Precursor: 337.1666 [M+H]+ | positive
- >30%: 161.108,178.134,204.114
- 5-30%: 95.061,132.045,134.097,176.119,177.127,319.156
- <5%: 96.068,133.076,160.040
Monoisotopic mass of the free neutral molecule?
336.1586
Candidate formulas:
C19H20N4O2 (+2.1 ppm), C19H28OS2 (+3.5 ppm), C13H24F4O5 (+9.9 ppm); 44 CHNOPSFCl formulas within 10 ppm
What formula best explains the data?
C19H20N4O2
Anyone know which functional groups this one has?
amide, benzene ring, pyridine, piperidine
Write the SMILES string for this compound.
c1cc(NC(=O)Cc2noc3ccccc23)ncc1N1CCCCC1
Which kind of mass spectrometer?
Bruker timsTOF Pro 2
Energy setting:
40 eV
CCS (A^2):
186.2
